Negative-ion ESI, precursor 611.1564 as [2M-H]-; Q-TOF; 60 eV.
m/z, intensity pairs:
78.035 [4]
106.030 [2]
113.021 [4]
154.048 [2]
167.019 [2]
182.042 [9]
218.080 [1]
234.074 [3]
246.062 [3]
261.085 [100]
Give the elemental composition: C15H12F2N2O3
2D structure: CC(NC(=O)c1cccc(C(=O)O)n1)c1ccc(F)c(F)c1
